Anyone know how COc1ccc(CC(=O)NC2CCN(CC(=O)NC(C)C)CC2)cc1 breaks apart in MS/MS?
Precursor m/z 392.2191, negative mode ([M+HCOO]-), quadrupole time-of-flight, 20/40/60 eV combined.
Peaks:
Ion m/z  Relative intensity %  Annotation
103.0391  17
106.0399  13
159.0540  10
194.0925  18  C9H12N3O2-
195.0760  19
346.2150  100  C19H28N3O3-
Collision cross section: 202.2
